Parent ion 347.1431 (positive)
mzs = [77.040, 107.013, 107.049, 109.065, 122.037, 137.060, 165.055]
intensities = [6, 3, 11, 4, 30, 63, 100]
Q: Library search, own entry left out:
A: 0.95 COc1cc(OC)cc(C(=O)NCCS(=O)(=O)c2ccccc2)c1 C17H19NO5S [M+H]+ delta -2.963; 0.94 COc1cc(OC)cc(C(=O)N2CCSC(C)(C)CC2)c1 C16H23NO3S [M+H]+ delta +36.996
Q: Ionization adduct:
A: [M+H]+
Q: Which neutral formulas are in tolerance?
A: C18H19F5O (+0.6 ppm), C12H21F3N2O6 (+1.9 ppm), C18H22N2O3S (+2.1 ppm), C17H21F3O4 (-9.7 ppm); 79 CHNOPSFCl formulas within 10 ppm
Q: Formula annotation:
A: C18H22N2O3S
Q: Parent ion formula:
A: C18H23N2O3S+
Q: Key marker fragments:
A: 77.040 = phenyl
Q: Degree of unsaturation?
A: 9
Q: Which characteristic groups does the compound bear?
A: amide; methoxy; benzene ring; piperidine; thiazole
Q: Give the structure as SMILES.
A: Cc1csc(C2CCN(C(=O)c3cc(OC)cc(OC)c3)CC2)n1
Q: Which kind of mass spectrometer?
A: Bruker timsTOF Pro 2
Q: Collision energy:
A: 40 eV
Q: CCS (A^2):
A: 181.8
